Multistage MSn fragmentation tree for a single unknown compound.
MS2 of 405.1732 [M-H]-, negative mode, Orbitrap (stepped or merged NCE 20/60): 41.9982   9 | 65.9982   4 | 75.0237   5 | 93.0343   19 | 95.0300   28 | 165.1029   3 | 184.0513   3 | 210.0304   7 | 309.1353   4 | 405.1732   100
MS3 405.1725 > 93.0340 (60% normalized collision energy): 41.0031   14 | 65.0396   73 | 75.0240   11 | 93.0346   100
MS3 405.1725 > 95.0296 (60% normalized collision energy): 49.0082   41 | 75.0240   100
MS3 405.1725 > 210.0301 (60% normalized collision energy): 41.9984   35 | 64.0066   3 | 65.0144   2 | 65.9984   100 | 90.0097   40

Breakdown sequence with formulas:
C23H22FN4O2- -(C17H17FN4O)-> C6H5O-
C23H22FN4O2- -(C17H18N4O2)-> C6H4F-
C23H22FN4O2- -(C12H18FN)-> C11H4N3O2-
1. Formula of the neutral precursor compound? C23H23FN4O2
2. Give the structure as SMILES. O=C(Nc1c(C(=O)N2CCCCCC2)cnn1-c1ccccc1)c1cccc(F)c1
